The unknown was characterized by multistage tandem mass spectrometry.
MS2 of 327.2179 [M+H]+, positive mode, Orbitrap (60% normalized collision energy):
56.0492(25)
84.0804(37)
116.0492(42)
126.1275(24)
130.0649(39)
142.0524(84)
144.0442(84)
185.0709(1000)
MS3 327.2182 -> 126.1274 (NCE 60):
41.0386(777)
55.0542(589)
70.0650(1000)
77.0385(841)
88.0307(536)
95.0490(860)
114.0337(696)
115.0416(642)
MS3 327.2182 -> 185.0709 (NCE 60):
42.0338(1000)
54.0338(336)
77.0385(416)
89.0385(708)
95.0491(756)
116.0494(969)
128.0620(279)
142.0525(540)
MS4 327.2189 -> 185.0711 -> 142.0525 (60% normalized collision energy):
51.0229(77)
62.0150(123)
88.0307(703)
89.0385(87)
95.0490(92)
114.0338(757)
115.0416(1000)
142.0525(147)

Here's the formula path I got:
C19H27N4O+ -(C11H11N3O)-> C8H16N+
C19H27N4O+ -(C8H18N2)-> C11H9N2O+ -(C2H3O)-> C9H6N2+
State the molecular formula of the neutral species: C19H26N4O. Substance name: 1-methyl-3-phenyl-N-[1-(propan-2-yl)piperidin-4-yl]-1H-pyrazole-4-carboxamide. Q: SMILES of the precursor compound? CC(C)N1CCC(NC(=O)c2cn(C)nc2-c2ccccc2)CC1.
